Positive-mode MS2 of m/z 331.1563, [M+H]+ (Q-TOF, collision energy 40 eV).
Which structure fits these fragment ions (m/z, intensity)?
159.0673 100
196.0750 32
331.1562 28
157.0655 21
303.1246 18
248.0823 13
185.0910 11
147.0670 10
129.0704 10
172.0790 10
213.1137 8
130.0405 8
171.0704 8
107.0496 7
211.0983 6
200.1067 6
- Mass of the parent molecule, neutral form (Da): 330.1481
- Molecular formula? C20H18N4O
- Substructure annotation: aniline nitrogen; benzene ring; pyridine; piperidine
- Proposed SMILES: C1=CC2(CCCN(c3ccc4nccnc4n3)C2)Oc2ccccc21
